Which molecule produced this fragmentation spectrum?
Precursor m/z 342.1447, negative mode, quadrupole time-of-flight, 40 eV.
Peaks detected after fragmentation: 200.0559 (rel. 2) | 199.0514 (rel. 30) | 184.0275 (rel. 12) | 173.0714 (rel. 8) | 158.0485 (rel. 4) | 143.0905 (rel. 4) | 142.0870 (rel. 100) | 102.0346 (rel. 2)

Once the [M-H]- adduct is accounted for, M = 342.1447 + 1.0073 = 343.1520 Da.
Accurate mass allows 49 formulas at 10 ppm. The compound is C18H21N3O4 (-3.6 ppm, 10 rings plus double bonds).
Annotated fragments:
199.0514 C11H7N2O2-, loss of C7H13NO2
184.0275 C10H4N2O2-, loss of C8H16NO2
173.0714 C10H9N2O-, loss of C8H11NO3
158.0485 C9H6N2O-, loss of C9H14NO3
142.0870 C7H12NO2-, loss of C11H8N2O2
Identified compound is 5-methyl-1-[2-(3-methyl-4-oxo-3,4-dihydrophthalazin-1-yl)acetyl]piperidine-3-carboxylic acid; C18H21N3O4; n1c(CC(=O)N2CC(C)CC(C(=O)O)C2)c2ccccc2c(=O)n1C
